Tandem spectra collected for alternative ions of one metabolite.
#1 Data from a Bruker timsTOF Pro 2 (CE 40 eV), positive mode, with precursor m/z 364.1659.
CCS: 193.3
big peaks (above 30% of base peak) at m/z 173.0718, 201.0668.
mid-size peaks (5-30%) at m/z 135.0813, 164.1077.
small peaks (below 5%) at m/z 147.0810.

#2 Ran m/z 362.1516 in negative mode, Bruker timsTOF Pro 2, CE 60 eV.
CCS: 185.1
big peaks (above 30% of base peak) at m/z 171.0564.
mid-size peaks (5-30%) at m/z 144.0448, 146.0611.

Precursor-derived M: 363.1586 from 364.1659 as [M+H]+; 363.1589 from 362.1516 as [M-H]-.
Q: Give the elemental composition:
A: C21H21N3O3
Q: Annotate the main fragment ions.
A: from the [M+H]+ precursor, 201.0668 C11H9N2O2+, 173.0718 C10H9N2O+, 164.1077 C10H14NO+, 147.0810 C10H11O+, 135.0813 C9H11O+
Q: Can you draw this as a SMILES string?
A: COc1ccc2c(c1)CN(C(=O)CCc1nc3ccccc3c(=O)[nH]1)CC2
